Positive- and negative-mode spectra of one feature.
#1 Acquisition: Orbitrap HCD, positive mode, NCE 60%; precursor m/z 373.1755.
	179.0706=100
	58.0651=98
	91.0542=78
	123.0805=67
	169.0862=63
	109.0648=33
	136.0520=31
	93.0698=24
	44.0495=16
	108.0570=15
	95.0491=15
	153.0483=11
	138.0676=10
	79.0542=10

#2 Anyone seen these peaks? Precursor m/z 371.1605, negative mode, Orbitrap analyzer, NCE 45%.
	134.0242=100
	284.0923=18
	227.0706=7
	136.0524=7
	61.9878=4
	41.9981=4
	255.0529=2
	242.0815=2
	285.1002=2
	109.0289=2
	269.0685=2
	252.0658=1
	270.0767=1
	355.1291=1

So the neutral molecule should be 372.1682 from 373.1755 as [M+H]+, 372.1678 from 371.1605 as [M-H]-.
Top-ranked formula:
C20H24N2O5
Main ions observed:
from the [M+H]+ precursor, 179.0706 C10H11O3+, 123.0805 C8H11O+, 109.0648 C7H9O+, 91.0542 C7H7+, 58.0651 C3H8N+
Structure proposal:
COc1cc(C(=O)Nc2cccc(OCC(=O)N(C)C)c2)cc(OC)c1C
